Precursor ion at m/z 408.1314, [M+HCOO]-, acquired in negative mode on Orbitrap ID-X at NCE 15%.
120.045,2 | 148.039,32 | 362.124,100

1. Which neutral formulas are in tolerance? C19H17N5O3 (+0.2 ppm), C17H19F2N5S (+0.8 ppm), C12H23F2NO9 (-2.5 ppm), C14H17F4N5O2 (+3.7 ppm), C19H20ClF2N3 (+5.0 ppm); 41 CHNOPSFCl formulas within 5 ppm
2. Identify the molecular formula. C19H17N5O3
3. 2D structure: Cn1nc(-c2cccnc2)cc1CNC(=O)Cn1c(=O)oc2ccccc21
